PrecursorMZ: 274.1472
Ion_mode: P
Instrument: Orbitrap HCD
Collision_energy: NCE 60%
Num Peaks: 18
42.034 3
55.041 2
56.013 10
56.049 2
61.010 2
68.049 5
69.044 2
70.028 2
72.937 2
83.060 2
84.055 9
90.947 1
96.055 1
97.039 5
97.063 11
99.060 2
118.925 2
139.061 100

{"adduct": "[M+H]+", "formula": "C11H17F2N5O", "smiles": "Cn1nncc1CNC(=O)NC1CCC(F)(F)CC1"}
